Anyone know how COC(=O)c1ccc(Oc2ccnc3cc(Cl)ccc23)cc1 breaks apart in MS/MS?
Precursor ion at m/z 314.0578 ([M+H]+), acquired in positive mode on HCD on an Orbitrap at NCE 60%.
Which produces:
75.0228; 4 | 95.0489; 5 | 103.0176; 7 | 111.0438; 3 | 119.0125; 3 | 120.0204; 6 | 135.0439; 3 | 163.0181; 23 | 180.0209; 100 | 191.0728; 3 | 219.0679; 3 | 220.0756; 3 | 226.0416; 5 | 254.0363; 43 | 255.0443; 7 | 314.0574; 42
